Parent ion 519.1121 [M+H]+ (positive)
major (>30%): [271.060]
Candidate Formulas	C30H24Cl2O4 (-0.7 ppm), C24H25Cl2N4O3P (+1.3 ppm), C24H22O13 (-2.3 ppm), C26H24F2O5S2 (+2.9 ppm); 318 CHNOPSFCl formulas within 5 ppm
Formula	C24H22O13
Np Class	Shikimates and Phenylpropanoids / Flavonoids / Flavones
Groups	carboxylic acid; ester; phenol; alcohol; glycoside; benzene ring
Name	6''-Malonylcosmosiin
Smiles	O=C(O)CC(=O)OCC1OC(Oc2cc(O)c3c(=O)cc(-c4ccc(O)cc4)oc3c2)C(O)C(O)C1O
Main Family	Asteraceae
Instrument	Orbitrap ID-X
Collision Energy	NCE 30%
